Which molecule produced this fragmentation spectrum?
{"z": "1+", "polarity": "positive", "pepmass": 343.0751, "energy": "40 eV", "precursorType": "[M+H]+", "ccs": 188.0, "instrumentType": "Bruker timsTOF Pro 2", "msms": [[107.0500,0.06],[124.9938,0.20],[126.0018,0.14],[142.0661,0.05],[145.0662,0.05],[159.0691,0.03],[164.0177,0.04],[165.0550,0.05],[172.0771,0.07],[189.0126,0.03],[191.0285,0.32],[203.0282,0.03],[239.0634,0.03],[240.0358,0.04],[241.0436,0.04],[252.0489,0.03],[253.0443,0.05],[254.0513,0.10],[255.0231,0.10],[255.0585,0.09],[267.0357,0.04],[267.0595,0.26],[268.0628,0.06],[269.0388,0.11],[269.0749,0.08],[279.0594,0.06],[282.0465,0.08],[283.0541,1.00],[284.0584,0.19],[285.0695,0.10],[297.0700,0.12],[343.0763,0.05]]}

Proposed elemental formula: C17H14N2O4S. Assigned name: 2-[4-(2-{4-oxo-3H,4H-thieno[2,3-d]pyrimidin-2-yl}prop-1-en-1-yl)phenoxy]acetic acid. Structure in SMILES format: CC(=Cc1ccc(OCC(=O)O)cc1)c1nc2sccc2c(=O)[nH]1.
